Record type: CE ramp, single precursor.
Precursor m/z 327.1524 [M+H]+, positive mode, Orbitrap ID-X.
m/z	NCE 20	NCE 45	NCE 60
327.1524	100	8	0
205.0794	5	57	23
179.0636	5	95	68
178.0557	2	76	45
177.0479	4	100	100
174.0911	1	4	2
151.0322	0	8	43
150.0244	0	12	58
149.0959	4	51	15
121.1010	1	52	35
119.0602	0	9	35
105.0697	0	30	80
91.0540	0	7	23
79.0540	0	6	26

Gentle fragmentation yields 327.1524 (C19H23N2OS+) as the main ion, while stronger fragmentation makes 177.0479 (C9H9N2S+) the main ion.
Question: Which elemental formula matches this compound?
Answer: C19H22N2OS
Question: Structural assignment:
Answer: CCn1c(SCCOc2ccc(C)c(C)c2)nc2ccccc21
